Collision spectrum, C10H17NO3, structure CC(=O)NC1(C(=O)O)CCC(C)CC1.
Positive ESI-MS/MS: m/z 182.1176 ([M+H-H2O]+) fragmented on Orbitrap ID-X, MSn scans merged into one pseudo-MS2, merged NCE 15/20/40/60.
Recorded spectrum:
> 30 %: m/z 95.085 [C7H11+]; 112.112 [C7H14N+]; 154.123 [C9H16NO+]
5–30 %: m/z 55.054 [C4H7+]; 56.049 [C3H6N+]; 67.054 [C5H7+]
≤ 5 %: m/z 41.039 [C3H5+]; 43.018 [C2H3O+]; 93.070 [C7H9+]
